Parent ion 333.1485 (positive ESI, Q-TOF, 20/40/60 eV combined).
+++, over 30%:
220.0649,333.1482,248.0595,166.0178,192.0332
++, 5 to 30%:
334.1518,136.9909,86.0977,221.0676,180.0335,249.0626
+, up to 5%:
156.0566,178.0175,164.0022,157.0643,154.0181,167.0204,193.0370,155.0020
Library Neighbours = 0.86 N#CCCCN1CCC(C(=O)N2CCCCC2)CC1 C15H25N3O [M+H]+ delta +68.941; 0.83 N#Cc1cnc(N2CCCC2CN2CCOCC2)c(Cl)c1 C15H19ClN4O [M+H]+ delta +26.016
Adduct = [M+H]+
Neutral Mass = 332.1404
Formula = C17H21ClN4O
Fragments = 248.0595 C12H11ClN3O+; 220.0649 C11H11ClN3+; 166.0178 C7H5ClN3+
Rdbe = 9
Name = 3-chloro-6-[4-(piperidine-1-carbonyl)piperidin-1-yl]pyridine-2-carbonitrile
Smiles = N#Cc1nc(N2CCC(C(=O)N3CCCCC3)CC2)ccc1Cl
